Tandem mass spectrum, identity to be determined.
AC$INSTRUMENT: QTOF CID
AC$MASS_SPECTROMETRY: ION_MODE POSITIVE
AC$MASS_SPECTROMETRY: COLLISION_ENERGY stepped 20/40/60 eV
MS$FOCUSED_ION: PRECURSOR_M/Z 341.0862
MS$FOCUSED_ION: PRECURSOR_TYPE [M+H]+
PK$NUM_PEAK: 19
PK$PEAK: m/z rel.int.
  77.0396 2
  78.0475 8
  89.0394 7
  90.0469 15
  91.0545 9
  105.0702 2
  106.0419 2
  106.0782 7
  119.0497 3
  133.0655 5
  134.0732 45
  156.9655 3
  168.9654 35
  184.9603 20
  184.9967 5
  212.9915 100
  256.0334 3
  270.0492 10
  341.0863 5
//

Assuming [M+H]+, what neutral mass results? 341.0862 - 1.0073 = 340.0789 Da.
Allowing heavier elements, C15H21BrN2O2 fits at +0.8 ppm (RDBE 6).
Main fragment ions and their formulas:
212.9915 C9H10BrO+, loss of C6H12N2O
184.9603 C7H6BrO+, loss of C8H16N2O
168.9654 C7H6Br+, loss of C8H16N2O2
134.0732 C9H10O+, loss of C6H12BrN2O
90.0469 C7H6+, loss of C8H16BrN2O2
For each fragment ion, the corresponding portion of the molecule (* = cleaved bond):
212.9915 *Cc1cc(Br)ccc1OCC
168.9654 *Cc1cc(Br)ccc1*
134.0732 *Cc1cc(*)ccc1OCC
Output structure C1(N(Cc2cc(Br)ccc2OCC)C(=O)C(C)N)CC1, formula C15H21BrN2O2.
